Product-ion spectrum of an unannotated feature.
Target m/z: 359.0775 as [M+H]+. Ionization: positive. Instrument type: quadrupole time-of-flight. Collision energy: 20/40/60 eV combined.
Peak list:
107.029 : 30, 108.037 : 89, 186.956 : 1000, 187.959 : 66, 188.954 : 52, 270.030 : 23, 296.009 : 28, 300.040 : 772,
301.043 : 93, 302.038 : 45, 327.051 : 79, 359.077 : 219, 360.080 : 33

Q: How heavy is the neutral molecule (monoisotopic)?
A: 358.0692
Q: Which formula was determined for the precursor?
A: C15H21BrFN2O2+
Q: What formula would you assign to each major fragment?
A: 327.051 C14H17BrFN2O+; 300.040 C13H16BrFNO+; 186.956 C7H5BrF+; 108.037 C7H5F+; 107.029 C7H4F+
Q: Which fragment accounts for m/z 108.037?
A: C7H5F+
Q: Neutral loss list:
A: CH4O (methanol) to 327.051
Q: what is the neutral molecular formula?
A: C15H20BrFN2O2
Q: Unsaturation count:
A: 6
Q: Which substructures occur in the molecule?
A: amide; methoxy; tertiary amine; benzene ring; pyrrolidine; aryl fluoride; aryl bromide
Q: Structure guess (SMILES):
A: CNC(=O)C1(COC)CCCN1Cc1c(F)cccc1Br
